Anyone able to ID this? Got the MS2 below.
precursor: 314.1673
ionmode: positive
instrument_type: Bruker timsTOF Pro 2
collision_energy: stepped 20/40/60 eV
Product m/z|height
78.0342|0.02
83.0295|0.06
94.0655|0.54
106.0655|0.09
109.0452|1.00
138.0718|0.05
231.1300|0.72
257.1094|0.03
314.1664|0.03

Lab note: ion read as [M+H]+, so M = 314.1673 - 1.0073 = 313.1600 Da.
Of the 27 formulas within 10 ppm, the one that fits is C18H20FN3O (+3.1 ppm, RDBE 10).
Identify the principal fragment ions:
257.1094 C15H14FN2O+, loss of C3H7N
231.1300 C14H16FN2+, loss of C4H5NO
138.0718 C8H9FN+, loss of C10H12N2O
109.0452 C7H6F+, loss of C11H15N3O; fluorobenzyl
106.0655 C7H8N+, loss of C11H13FN2O
94.0655 C6H8N+, loss of C12H13FN2O
Bond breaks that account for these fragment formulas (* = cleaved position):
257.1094 *C(=O)N(CCc1ccccn1)Cc1ccc(F)cc1
231.1300 *N(CCc1ccccn1)Cc1ccc(F)cc1
138.0718 *CN(*)Cc1ccc(F)cc1
109.0452 *Cc1ccc(F)cc1
The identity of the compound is O=C(NC1CC1)N(CCc1ccccn1)Cc1ccc(F)cc1, formula C18H20FN3O.
